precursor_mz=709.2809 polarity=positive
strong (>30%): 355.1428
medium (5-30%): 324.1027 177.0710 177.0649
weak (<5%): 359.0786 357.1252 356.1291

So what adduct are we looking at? [2M+H]+
Best-fit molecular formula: C15H22N4O4S
Major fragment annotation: 355.1428 C15H23N4O4S+; 177.0649 C9H9N2O2+
What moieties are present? amide; tertiary amine; sulfonamide; benzene ring; piperazine
Molecular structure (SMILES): CNC(=O)c1cccc(NC(=O)CN2CCN(S(C)(=O)=O)CC2)c1
MS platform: Bruker timsTOF Pro 2
Energy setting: 40 eV
CCS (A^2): 253.8
